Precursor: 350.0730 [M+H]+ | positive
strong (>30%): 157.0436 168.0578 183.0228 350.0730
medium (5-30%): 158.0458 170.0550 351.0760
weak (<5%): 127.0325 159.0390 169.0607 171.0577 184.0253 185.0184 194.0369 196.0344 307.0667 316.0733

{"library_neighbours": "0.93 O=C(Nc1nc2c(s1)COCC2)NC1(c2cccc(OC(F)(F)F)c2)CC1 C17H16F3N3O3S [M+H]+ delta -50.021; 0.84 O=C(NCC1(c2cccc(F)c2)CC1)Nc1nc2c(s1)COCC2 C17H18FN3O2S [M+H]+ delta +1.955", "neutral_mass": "349.0652", "formula": "C16H16ClN3O2S", "fragments": "194.0369 C10H9ClNO+, 168.0578 C9H11ClN+, 157.0436 C6H9N2OS+, 127.0325 C5H7N2S+", "name": "3-[1-(3-chlorophenyl)cyclopropyl]-1-{4H,6H,7H-pyrano[4,3-d][1,3]thiazol-2-yl}urea", "smiles": "O=C(Nc1nc2c(s1)COCC2)NC1(c2cccc(Cl)c2)CC1", "instrument": "Bruker timsTOF Pro 2", "collision_energy": "20 eV", "ccs": "182.3"}
